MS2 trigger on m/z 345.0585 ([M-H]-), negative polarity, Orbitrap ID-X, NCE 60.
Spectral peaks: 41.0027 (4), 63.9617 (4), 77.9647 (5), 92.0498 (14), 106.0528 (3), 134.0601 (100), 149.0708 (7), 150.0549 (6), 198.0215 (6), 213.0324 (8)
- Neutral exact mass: 346.0657
- Parent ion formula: C13H17N2O5S2-
- Which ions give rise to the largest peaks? 41.0027 C2HO-
- Can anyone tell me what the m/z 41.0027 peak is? C2HO-
- Determine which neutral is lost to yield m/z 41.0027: C11H16N2O4S2
- Candidate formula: C13H18N2O5S2
- rdbe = 6
- Groups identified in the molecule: carboxylic acid, amide, sulfonamide, thioether, benzene ring
- Report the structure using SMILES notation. CSCCC(NS(=O)(=O)c1ccc(NC(C)=O)cc1)C(=O)O
